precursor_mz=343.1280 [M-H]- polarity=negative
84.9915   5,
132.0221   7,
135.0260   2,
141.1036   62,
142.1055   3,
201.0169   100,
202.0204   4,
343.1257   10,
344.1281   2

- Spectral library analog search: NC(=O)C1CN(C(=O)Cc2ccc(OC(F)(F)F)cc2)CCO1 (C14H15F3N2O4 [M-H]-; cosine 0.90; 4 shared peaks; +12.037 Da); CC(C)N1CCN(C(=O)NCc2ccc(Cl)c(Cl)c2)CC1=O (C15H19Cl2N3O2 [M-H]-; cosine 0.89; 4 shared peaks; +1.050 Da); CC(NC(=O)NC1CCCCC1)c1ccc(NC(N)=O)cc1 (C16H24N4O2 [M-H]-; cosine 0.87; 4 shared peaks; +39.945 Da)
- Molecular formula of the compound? C16H19F3N2O3
- Fragment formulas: 201.0169 C9H4F3O2-, 141.1036 C7H13N2O-, 132.0221 C8H4O2-, 84.9915 CF3O-
- Number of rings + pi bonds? 7
- Does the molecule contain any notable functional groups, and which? amide; benzene ring; piperidine; trifluoromethyl
- Give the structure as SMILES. CC1CCC(C(N)=O)CN1C(=O)Cc1ccc(OC(F)(F)F)cc1
- Instrument: Bruker timsTOF Pro 2
- CE: stepped 20/40/60 eV
- CCS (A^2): 179.9
